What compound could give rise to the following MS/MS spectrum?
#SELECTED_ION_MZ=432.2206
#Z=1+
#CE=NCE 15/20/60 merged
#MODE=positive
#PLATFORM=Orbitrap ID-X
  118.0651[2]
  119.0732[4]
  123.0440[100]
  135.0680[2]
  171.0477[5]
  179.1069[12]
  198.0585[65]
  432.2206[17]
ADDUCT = [M+H]+
FORMULA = C24H33NO4S
RDBE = 9
SMILES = CC(C)(C)Oc1cc(CCC(C)(C)N2Cc3ccc(S(C)(=O)=O)cc3C2)ccc1O
